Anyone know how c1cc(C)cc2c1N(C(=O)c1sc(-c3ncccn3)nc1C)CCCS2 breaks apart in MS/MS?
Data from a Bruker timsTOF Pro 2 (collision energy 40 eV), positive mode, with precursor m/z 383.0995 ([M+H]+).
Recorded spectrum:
106.0409,"2" 150.0382,"10"[C8H8NS+]
164.0173,"6"[C8H6NOS+] 176.0285,"16"[C8H6N3S+]
178.0427,"11"[C8H8N3S+] 178.0690,"2"[C10H12NS+]
204.0232,"100"[C9H6N3OS+] 281.0860,"6"[C15H13N4S+]
383.1014,"61"[C19H19N4OS2+]
Ion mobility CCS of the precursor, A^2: 185.8
